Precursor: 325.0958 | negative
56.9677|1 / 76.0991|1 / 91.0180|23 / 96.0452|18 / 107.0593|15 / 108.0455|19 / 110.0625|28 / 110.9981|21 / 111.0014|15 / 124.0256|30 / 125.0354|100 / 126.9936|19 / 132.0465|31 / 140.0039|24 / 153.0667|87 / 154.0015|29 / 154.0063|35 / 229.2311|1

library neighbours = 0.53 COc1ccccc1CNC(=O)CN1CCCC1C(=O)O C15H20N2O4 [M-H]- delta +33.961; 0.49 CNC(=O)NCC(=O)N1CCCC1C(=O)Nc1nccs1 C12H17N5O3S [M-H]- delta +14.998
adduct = [M-H]-
formula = C15H19ClN2O4
smiles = COc1ccc(Cl)cc1CNC(=O)CN1CCCC1C(=O)O
name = 1-({[(5-chloro-2-methoxyphenyl)methyl]carbamoyl}methyl)pyrrolidine-2-carboxylic acid
instrument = Bruker timsTOF Pro 2
collision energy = 60 eV
ccs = 245.6
